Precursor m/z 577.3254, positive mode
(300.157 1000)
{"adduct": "[2M+Na]+", "neutral_mass": "277.1678", "formula": "C16H23NO3", "fragments": "300.157 C16H23NNaO3+", "instrument": "Bruker timsTOF Pro 2", "collision_energy": "40 eV", "ccs": "246.6"}
